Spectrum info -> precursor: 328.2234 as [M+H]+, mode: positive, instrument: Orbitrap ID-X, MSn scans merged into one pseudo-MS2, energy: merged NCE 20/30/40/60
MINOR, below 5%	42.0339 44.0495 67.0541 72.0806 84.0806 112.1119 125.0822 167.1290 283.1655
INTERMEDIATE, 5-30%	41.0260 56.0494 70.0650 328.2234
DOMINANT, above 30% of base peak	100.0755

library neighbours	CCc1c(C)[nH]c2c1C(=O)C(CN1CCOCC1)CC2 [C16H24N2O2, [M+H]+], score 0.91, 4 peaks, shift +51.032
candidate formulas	C16H29N3O4 (+1.0 ppm), C14H31F2N3OS (+1.6 ppm), C19H28F3N (-3.9 ppm), C10H30N7O3P (+4.1 ppm); 8 CHNOPSFCl formulas within 5 ppm
formula	C16H29N3O4
precursor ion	C16H30N3O4+
smiles	C(=O)(CN1CCOCC1)N1CCN(C(CC(C)C)C(=O)O)CC1
